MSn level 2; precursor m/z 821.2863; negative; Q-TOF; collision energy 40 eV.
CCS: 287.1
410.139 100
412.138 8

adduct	[2M-H]-
neutral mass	411.1462
formula	C21H22ClN5O2
